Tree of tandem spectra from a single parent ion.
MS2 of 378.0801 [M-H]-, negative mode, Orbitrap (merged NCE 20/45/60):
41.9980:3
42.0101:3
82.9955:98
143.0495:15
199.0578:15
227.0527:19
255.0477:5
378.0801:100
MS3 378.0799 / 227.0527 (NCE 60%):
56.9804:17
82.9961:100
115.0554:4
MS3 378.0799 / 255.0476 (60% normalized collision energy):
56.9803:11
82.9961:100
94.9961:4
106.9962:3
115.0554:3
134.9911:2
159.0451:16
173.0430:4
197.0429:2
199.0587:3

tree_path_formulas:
C21H16NO4S-, minus C7H5NO3 gives C14H11OS-
C21H16NO4S-, minus C6H5NO2 gives C15H11O2S-
- What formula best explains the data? C21H17NO4S
- Predicted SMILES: Cc1ccc(C(O)=C2C(=O)C(=O)N(Cc3ccco3)C2c2cccs2)cc1
